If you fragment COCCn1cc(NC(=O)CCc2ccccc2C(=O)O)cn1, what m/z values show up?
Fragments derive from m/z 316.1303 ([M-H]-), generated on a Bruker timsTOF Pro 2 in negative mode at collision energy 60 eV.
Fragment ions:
#mz,height [%],Ion
81.0331,13,
103.0552,9,C8H7-
108.0203,100,C4H2N3O-
136.0518,3,C6H6N3O-
169.0764,24,
CCS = 249.8
